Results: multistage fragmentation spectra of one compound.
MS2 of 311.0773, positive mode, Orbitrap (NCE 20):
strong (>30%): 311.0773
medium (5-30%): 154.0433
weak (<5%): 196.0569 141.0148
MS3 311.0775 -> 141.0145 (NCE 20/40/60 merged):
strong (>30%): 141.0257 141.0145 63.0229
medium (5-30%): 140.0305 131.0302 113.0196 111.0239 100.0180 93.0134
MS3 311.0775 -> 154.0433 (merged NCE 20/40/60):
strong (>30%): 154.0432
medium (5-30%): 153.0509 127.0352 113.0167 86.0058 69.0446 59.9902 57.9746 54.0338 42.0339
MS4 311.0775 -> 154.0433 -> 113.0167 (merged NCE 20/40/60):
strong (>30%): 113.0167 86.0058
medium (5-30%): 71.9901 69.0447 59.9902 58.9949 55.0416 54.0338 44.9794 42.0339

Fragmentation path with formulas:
C13H13F2N4OS+ -(C6H10N4S)-> C7H3F2O+
C13H13F2N4OS+ -(C7H5F2NO)-> C6H8N3S+ -(C2H3N)-> C4H5N2S+
Question: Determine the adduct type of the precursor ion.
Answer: [M+H]+
Question: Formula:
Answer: C13H12F2N4OS
Question: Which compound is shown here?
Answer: 2,6-Difluoro-N-[1-(5-methyl-1,3,4-thiadiazol-2-yl)azetidin-3-yl]benzamide
Question: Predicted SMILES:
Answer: Cc1nnc(N2CC(NC(=O)c3c(F)cccc3F)C2)s1
